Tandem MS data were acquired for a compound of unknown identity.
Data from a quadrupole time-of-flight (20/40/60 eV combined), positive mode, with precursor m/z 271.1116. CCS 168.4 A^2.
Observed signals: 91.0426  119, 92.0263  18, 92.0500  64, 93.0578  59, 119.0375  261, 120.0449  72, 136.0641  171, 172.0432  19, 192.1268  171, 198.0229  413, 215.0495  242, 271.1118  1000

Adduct [M+H]+ -> M = 271.1116 - 1.0073 = 270.1043 Da
There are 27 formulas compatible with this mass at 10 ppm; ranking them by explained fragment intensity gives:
C12H18N2O3S +1.9 ppm, 100%
C10H12F2N6O +1.0 ppm, 89%
C13H11FN6 +5.2 ppm, 89%
Unlike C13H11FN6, C12H18N2O3S can explain m/z 192.1268, namely as C11H16N2O+.
Formula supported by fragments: C12H18N2O3S, +1.9 ppm, RDBE 5.
Peak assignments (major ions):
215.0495 C8H11N2O3S+, loss of butene (C4H8)
198.0229 C8H8NO3S+, loss of C4H11N
192.1268 C11H16N2O+, loss of CH3O2S
136.0641 C7H8N2O+, loss of C5H11O2S
120.0449 C7H6NO+, loss of C5H13NO2S
119.0375 C7H5NO+, loss of C5H14NO2S
93.0578 C6H7N+, loss of C6H12NO3S
92.0500 C6H6N+, loss of C6H13NO3S
91.0426 C6H5N+, loss of C6H14NO3S
Possible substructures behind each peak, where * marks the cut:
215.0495 *NC(=O)c1ccc(NS(C)(=O)=O)cc1
198.0229 *C(=O)c1ccc(NS(C)(=O)=O)cc1
192.1268 *Nc1ccc(C(=O)NCC(C)C)cc1
136.0641 *NC(=O)c1ccc(N*)cc1
Hit: 4-methanesulfonamido-N-(2-methylpropyl)benzamide, C12H18N2O3S, CC(C)CNC(=O)c1ccc(NS(C)(=O)=O)cc1
